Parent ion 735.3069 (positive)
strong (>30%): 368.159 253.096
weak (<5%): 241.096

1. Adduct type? [2M+H]+
2. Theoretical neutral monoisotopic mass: 367.1508
3. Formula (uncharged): C18H20F3N3O2
4. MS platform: Bruker timsTOF Pro 2
5. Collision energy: stepped 20/40/60 eV
6. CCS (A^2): 249.6
